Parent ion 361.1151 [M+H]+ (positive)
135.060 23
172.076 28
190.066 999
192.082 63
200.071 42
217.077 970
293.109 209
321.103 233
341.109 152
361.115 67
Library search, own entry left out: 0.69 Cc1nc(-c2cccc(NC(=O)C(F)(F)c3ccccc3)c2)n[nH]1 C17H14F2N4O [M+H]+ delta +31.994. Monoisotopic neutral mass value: 360.1086. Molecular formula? C19H15F3N2O2. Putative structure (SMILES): c1cccc(C(F)(F)C(=O)NCCc2coc(-c3ccc(F)cc3)n2)c1. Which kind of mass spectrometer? Orbitrap ID-X. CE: 20% (normalized).
